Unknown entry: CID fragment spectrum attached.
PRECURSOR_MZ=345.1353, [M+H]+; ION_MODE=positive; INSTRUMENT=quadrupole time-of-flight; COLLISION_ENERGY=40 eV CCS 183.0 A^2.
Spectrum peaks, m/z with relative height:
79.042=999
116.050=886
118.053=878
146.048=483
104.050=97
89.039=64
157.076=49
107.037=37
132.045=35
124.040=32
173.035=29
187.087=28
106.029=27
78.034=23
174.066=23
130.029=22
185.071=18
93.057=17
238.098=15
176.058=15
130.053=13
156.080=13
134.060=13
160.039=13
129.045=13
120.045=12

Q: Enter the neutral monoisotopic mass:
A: 344.1273
Q: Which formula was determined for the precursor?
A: C20H17N4O2+
Q: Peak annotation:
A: 118.053 C7H6N2+, 116.050 C8H6N+, 79.042 C5H5N+
Q: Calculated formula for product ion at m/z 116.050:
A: C8H6N+
Q: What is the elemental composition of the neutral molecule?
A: C20H16N4O2
Q: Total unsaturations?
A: 15
Q: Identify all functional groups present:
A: amide; nitrile; benzene ring; pyridine
Q: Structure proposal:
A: C=CCN(Cc1cccc(C#N)c1)C(=O)c1cc(-c2ccncc2)on1
Q: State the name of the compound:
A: N-[(3-cyanophenyl)methyl]-N-(prop-2-en-1-yl)-5-(pyridin-4-yl)-1,2-oxazole-3-carboxamide
